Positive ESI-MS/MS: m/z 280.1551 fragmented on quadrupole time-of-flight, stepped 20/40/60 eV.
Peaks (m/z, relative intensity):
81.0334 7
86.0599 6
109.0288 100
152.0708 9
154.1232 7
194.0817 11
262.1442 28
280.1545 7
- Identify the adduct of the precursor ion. [M+H]+
- Which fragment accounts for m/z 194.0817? C10H12NO3+
- Suggest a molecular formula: C15H21NO4
- Note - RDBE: 6
- Propose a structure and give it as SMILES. Cc1cc(C(=O)N2CCOCC2C2CCCC2O)co1
